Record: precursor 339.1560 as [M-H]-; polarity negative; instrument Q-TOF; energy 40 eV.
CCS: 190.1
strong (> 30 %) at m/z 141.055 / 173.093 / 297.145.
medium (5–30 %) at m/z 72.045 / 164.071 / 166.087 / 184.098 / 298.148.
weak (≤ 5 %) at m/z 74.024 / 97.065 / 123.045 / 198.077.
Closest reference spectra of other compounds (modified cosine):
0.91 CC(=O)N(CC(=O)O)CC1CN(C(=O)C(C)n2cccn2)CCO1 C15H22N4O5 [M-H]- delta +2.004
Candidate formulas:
C16H24N2O6 (-0.5 ppm), C17H20N6O2 (-4.4 ppm), C12H26ClFN6S (+6.0 ppm), C18H26FO3P (+8.6 ppm), C15H25N4O3P (-9.3 ppm); 45 CHNOPSFCl formulas within 10 ppm
What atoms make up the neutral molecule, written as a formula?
C16H24N2O6
Fragment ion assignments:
297.145 C14H21N2O5-; 184.098 C9H14NO3-; 173.093 C7H13N2O3-; 141.055 C7H9O3-; 72.045 C3H6NO-
Identify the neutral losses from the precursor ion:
C2H2O (ketene) to 297.145
Enter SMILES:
C1CN(C(=O)C2CC3CCC2O3)CC(CN(CC(=O)O)C(C)=O)O1
